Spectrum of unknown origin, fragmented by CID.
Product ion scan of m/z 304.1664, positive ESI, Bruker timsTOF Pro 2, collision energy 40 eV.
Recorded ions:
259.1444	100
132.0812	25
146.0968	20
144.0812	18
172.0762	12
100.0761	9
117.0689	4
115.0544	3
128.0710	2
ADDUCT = [M+H]+
FORMULA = C16H21N3O3
SMILES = C1CN(C(=O)CN2CCc3ccccc3C2C(N)=O)CCO1
